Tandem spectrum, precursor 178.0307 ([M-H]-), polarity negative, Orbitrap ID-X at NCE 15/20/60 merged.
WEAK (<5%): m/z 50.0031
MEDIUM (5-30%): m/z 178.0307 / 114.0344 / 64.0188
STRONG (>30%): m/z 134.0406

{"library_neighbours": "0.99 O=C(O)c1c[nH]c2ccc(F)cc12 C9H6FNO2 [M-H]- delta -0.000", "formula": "C9H6FNO2", "precursor_ion": "C9H5FNO2-", "smiles": "O=C(O)c1cc2cc(F)ccc2[nH]1", "name": "5-Fluoroindole-2-carboxylic acid"}
